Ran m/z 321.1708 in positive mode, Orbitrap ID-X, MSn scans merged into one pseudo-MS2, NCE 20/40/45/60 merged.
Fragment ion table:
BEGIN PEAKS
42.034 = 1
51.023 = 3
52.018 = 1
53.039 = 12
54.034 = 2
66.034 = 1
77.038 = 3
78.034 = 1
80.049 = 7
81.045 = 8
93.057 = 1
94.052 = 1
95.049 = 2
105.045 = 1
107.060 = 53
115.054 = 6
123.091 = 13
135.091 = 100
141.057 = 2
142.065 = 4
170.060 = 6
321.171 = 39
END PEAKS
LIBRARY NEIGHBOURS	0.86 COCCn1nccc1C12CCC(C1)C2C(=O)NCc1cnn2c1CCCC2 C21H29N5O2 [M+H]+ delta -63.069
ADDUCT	[M+H]+
CANDIDATE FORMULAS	C11H21F5N4O (-0.1 ppm), C19H20N4O (-0.6 ppm), C9H18F2N10O (+0.7 ppm); 15 CHNOPSFCl formulas within 5 ppm
FORMULA	C19H20N4O
FRAGMENTS	170.060 C11H8NO+; 142.065 C10H8N+; 135.091 C8H11N2+; 123.091 C7H11N2+; 107.060 C6H7N2+; 81.045 C4H5N2+; 53.039 C4H5+; 51.023 C4H3+
SMILES	O=C(NCc1cnn2c1CCCC2)c1ccc(-n2cccc2)cc1
